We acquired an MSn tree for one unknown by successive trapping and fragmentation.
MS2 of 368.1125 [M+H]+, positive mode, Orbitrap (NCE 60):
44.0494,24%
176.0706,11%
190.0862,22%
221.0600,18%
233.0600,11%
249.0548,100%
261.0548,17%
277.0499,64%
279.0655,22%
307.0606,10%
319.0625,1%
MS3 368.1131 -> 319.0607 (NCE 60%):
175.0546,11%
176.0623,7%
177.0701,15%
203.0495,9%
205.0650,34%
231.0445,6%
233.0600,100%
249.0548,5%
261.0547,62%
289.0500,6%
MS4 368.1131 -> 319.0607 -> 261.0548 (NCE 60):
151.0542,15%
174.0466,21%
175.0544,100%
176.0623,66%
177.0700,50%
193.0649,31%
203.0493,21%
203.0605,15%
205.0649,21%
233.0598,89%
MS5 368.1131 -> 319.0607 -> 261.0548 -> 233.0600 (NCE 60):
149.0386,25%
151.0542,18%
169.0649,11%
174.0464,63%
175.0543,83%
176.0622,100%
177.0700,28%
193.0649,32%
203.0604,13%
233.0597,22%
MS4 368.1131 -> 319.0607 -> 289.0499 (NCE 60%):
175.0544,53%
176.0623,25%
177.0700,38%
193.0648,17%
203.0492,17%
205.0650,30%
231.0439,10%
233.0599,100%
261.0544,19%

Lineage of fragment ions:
C20H18NO6+ -(CH7NO)-> C19H11O5+ -(C2H2O2)-> C17H9O3+ -(CO)-> C16H9O2+
C20H18NO6+ -(CH7NO)-> C19H11O5+ -(CH2O)-> C18H9O4+
1. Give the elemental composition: C20H17NO6
2. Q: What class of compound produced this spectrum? Alkaloids and derivatives > Phthalide isoquinolines
3. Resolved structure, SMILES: CN1CCc2cc3c(cc2C1C1OC(=O)c2c1ccc1c2OCO1)OCO3
4. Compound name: bicuculline
5. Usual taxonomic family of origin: Papaveraceae
